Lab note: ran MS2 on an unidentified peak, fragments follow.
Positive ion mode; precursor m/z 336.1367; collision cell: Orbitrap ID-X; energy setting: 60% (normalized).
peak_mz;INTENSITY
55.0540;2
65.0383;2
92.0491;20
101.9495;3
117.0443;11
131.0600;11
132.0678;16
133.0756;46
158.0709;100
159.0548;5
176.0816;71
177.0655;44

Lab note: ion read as [M+H]+, so M = 336.1367 - 1.0073 = 335.1294 Da.
31 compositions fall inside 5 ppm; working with C16H21N3O3S (-2.8 ppm; RDBE 8).
Key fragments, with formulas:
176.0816 C9H10N3O+, loss of C7H12O2S
159.0548 C9H7N2O+, loss of C7H15NO2S
158.0709 C9H8N3+, loss of C7H14O3S
133.0756 C8H9N2+, loss of C8H13NO3S
132.0678 C8H8N2+, loss of C8H14NO3S
131.0600 C8H7N2+, loss of C8H15NO3S
117.0443 C7H5N2+, loss of C9H17NO3S
Matched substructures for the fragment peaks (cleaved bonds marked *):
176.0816 *NC(=O)c1ccc2c(c1)ncn2C
159.0548 *C(=O)c1ccc2c(c1)ncn2C
133.0756 *c1ccc2c(c1)ncn2C
132.0678 *c1ccc2c(c1)ncn2C
Pretty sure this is Cn1cnc2cc(C(=O)NS(=O)(=O)CC3CCCCC3)ccc21 - formula checks out as C16H21N3O3S.
Closely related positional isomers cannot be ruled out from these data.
